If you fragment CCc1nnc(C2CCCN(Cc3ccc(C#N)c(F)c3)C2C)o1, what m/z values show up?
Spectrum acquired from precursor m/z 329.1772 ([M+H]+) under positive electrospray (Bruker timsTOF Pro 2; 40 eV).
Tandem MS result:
mz,intensity
96.082,25
98.061,25
107.030,66
123.093,22
124.088,171
125.072,26
134.041,999
151.087,47
153.103,583
179.119,209
191.099,102
272.120,34
